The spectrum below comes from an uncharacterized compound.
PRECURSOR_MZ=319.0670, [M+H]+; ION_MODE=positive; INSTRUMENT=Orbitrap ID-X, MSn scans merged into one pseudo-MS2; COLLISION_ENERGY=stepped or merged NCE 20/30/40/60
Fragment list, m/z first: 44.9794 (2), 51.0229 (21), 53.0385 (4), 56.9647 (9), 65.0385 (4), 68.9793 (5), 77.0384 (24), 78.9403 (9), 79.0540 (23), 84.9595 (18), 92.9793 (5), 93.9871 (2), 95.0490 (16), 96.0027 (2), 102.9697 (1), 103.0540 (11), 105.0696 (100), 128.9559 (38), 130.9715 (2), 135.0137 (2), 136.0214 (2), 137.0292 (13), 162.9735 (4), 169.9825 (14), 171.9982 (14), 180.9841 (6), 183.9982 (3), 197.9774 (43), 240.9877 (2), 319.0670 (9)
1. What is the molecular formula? C16H15ClN2OS
2. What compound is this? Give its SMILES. Cc1ccc(CNC(=O)c2cc3sc(Cl)cc3n2C)cc1
3. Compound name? GNF-Pf-3298
